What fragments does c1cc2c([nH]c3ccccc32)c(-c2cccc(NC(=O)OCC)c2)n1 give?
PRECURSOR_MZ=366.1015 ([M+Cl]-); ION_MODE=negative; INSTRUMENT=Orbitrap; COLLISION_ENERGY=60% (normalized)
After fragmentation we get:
medium	258.1034 [C17H12N3-]	242.0376	241.0766 [C17H9N2-]
large	284.0828 [C18H10N3O-]
